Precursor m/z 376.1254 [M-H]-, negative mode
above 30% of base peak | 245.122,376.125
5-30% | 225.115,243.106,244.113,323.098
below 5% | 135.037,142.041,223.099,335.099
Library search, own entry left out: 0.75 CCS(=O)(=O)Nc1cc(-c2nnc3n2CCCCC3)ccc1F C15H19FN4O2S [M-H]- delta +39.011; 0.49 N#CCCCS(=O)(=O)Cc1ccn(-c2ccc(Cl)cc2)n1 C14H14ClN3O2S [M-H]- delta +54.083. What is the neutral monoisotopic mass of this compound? 377.1322. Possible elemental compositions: C17H20FN5O2S (+1.3 ppm), C14H19ClF3N7 (-4.2 ppm), C13H26ClF2N3O3S (-6.6 ppm); 103 CHNOPSFCl formulas within 10 ppm. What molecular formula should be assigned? C17H20FN5O2S. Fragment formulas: 335.099 C15H16FN4O2S-; 323.098 C14H16FN4O2S-; 245.122 C13H14FN4-; 243.106 C13H12FN4-; 225.115 C13H13N4-; 223.099 C13H11N4-. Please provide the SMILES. N#CCCCS(=O)(=O)Nc1ccc(F)c(-c2nnc3n2CCCCC3)c1. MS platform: Bruker timsTOF Pro 2. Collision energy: 20/40/60 eV combined. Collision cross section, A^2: 190.0.
